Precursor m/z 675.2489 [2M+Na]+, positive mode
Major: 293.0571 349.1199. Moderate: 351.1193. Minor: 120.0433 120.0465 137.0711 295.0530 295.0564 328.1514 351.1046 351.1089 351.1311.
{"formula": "C15H22N2O4S", "fragments": "120.0465 C4H10NOS+; 120.0433 C7H6NO+", "smiles": "C1(C(=O)Nc2cccc(S(=O)(=O)NC(C)(C)C)c2)CCOC1", "instrument": "Bruker timsTOF Pro 2", "collision_energy": "60 eV", "ccs": "246.3"}
